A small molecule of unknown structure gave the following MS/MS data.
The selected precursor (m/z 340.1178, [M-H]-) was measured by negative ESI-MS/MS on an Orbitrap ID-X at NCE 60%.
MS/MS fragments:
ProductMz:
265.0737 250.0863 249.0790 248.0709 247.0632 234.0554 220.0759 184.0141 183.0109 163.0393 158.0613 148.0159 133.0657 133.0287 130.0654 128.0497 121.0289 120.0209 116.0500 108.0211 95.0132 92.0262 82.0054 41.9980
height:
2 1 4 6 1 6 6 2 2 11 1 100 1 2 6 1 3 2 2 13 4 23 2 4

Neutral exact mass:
341.1263
Proposed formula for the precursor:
C19H18NO5-
Main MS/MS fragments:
248.0709 C16H10NO2-, 234.0554 C15H8NO2-, 163.0393 C9H7O3-, 148.0159 C8H4O3-, 92.0262 C6H4O-
Label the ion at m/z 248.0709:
C16H10NO2-
Elemental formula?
C19H19NO5
Predicted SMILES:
COc1ccc(OC)c(C(=O)N2CCc3c(cccc3C(=O)O)C2)c1
